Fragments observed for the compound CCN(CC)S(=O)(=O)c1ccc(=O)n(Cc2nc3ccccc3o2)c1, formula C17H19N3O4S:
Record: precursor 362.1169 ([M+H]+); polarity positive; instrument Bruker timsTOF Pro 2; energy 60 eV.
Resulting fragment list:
strong (>30%): 77.0386 [C6H5+] 104.0497 [C7H6N+] 132.0449 [C8H6NO+]
medium (5-30%): 102.0341 [C7H4N+]
weak (<5%): 78.0340 [C5H4N+] 92.0256 105.0337 130.0401
Ion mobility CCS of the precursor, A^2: 186.8
